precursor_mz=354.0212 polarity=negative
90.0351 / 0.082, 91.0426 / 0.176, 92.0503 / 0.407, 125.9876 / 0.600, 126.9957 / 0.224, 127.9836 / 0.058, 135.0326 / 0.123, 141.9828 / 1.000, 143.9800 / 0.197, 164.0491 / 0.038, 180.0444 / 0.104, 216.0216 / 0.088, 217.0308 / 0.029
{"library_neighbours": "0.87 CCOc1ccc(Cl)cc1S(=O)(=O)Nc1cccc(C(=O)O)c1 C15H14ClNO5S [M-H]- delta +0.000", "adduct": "[M-H]-", "candidate_formulas": "C15H14ClNO5S (+1.0 ppm), C8H20Cl2N3O4PS (-1.2 ppm), C15H12Cl2FN3O2 (-1.6 ppm), C12H16F2NO3PS2 (+2.1 ppm); 132 CHNOPSFCl formulas within 10 ppm", "formula": "C15H14ClNO5S", "fragments": "135.0326 C7H5NO2-; 126.9957 C6H4ClO-; 92.0503 C6H6N-; 91.0426 C6H5N-; 90.0351 C6H4N-", "smiles": "CCOc1ccc(Cl)cc1S(=O)(=O)Nc1ccc(C(=O)O)cc1", "name": "4-(5-chloro-2-ethoxybenzenesulfonamido)benzoic acid", "instrument": "Bruker timsTOF Pro 2", "collision_energy": "60 eV", "ccs": "175.9"}
